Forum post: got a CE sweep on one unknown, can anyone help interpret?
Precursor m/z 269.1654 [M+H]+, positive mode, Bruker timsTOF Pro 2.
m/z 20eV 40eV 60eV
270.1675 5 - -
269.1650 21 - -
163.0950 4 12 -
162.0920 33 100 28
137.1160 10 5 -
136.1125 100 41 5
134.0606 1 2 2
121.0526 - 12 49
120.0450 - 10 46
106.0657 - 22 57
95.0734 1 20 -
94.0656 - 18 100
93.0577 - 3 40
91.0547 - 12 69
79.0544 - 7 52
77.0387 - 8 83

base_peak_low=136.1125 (C9H14N+); base_peak_high=94.0656 (C6H8N+)
- Proposed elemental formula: C17H20N2O
- Annotated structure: Cc1ccc(NC(=O)c2cc(C)n(C3CC3)c2C)cc1
